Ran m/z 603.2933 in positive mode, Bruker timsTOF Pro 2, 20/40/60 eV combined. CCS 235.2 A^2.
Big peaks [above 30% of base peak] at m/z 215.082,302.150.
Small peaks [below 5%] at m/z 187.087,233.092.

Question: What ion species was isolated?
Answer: [2M+H]+
Question: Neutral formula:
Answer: C16H19N3O3
Question: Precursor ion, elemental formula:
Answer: C32H39N6O6+
Question: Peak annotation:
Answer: 302.150 C16H20N3O3+; 215.082 C12H11N2O2+
Question: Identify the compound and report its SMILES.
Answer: N#CCCCC(=O)Nc1cccc(C(=O)N2CCOCC2)c1
